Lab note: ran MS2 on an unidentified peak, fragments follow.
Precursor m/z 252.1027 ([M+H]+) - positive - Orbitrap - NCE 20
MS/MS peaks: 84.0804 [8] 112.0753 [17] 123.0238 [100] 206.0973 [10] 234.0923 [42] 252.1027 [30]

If [M+H]+ is correct, the neutral compound is 252.1027 - 1.0073 = 251.0954 Da.
Candidates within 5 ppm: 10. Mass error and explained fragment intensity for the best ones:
C13H14FNO3 -1.4 ppm, 100%
C16H13NO2 +3.2 ppm, 14%
C6H11F2N7O2 +4.8 ppm, 70%
C6H11F2N7O2 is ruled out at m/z 206.0973, a fragment that C13H14FNO3 explains as C12H13FNO+.
best_formula=C13H14FNO3 ppm_error=-1.4 rdbe=7
With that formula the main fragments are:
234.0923 C13H13FNO2+, loss of water (H2O)
206.0973 C12H13FNO+, loss of formic acid (or H2O + CO) (CH2O2)
123.0238 C7H4FO+, loss of C6H11NO2
112.0753 C6H10NO+, loss of C7H5FO2
84.0804 C5H10N+, loss of C8H5FO3; tetrahydropyridinium (piperidine type)
Explained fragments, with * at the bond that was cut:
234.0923 *C(=O)C1CCCN(C(=O)c2ccc(F)cc2)C1
206.0973 *C1CCCN(C(=O)c2ccc(F)cc2)C1
123.0238 *C(=O)c1ccc(F)cc1
84.0804 *C1CCCN(*)C1
With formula C13H14FNO3, the structure that explains the spectrum is O=C(O)C1CCCN(C(=O)c2ccc(F)cc2)C1.
